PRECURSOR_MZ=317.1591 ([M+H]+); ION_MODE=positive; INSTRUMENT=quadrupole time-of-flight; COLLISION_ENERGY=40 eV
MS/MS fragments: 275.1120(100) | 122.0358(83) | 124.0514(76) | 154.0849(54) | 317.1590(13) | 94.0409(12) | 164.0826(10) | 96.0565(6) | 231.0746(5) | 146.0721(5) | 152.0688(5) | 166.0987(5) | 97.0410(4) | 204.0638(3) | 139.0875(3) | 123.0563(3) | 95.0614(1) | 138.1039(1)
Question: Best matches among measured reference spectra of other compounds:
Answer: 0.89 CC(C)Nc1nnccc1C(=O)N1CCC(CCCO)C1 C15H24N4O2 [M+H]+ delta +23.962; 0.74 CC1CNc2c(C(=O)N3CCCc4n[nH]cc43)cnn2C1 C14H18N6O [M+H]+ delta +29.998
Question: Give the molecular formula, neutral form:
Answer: C14H19F3N4O
Question: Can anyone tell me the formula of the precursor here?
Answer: C14H20F3N4O+
Question: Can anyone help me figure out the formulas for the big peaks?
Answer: 275.1120 C11H14F3N4O+, 124.0514 C5H6N3O+, 122.0358 C5H4N3O+
Question: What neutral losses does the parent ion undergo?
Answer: C3H6 (propene) to 275.1120
Question: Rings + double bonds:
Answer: 6
Question: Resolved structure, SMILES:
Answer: CC(C)Nc1nnccc1C(=O)N1CCCC(C(F)(F)F)C1
